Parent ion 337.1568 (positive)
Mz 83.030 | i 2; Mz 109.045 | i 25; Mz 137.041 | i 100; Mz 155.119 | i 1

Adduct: [M+H]+
Candidate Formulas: C18H17FN6 (-1.0 ppm), C17H27ClF2S (+1.5 ppm), C15H26FO5P (-2.0 ppm), C17H21FN2O4 (+2.9 ppm); 52 CHNOPSFCl formulas within 10 ppm
Formula: C17H21FN2O4
Diagnostic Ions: 109.045 = fluorobenzyl
Smiles: Cc1cc(F)ccc1C(=O)N1CCN(C2(C(=O)O)CCOC2)CC1
Name: 3-[4-(4-fluoro-2-methylbenzoyl)piperazin-1-yl]oxolane-3-carboxylic acid
Instrument: Bruker timsTOF Pro 2
Collision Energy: 40 eV
Ccs: 180.4
